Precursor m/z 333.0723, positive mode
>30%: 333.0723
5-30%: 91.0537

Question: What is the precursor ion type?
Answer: [M+H]+
Question: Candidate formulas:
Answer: C16H16N2O2S2 (-0.9 ppm), C11H8F4N6O2 (+1.6 ppm), C16H13F5S (-2.4 ppm), C10H19Cl2FN4OS (+2.9 ppm); 48 CHNOPSFCl formulas within 5 ppm
Question: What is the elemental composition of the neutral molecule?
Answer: C16H16N2O2S2
Question: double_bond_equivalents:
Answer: 10
Question: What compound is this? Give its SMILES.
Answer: CN(Cc1ccccc1)c1nc2c(S(C)(=O)=O)cccc2s1
Question: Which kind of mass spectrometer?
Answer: Orbitrap ID-X
Question: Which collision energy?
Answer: 20% (normalized)
